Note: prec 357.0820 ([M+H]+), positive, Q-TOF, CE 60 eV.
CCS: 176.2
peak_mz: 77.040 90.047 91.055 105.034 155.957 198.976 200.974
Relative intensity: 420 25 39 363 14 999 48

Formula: C15H21BrN2O3
Smiles: NC(=O)CC1(O)CCCN(Cc2ccc(OC)c(Br)c2)C1
